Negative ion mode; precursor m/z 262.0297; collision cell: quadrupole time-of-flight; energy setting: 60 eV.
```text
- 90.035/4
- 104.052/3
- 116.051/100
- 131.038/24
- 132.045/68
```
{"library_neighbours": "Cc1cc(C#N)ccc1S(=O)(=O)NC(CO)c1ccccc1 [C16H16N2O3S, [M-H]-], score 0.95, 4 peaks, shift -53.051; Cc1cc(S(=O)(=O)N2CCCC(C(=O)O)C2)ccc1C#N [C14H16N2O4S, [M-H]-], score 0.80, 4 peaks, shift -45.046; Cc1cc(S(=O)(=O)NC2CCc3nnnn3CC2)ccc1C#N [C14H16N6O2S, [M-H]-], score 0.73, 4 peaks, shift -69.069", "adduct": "[M-H]-", "candidate_formulas": "C6H12F3N3OS2 (-1.6 ppm), C11H7ClFN5 (-1.6 ppm), C11H9N3O3S (+2.0 ppm); 36 CHNOPSFCl formulas within 10 ppm", "formula": "C11H9N3O3S", "precursor_ion": "C11H8N3O3S-", "fragments": "116.051 C8H6N-; 104.052 C7H6N-", "rdbe": "9", "smiles": "Cc1cc(C#N)ccc1S(=O)(=O)Nc1ccon1"}
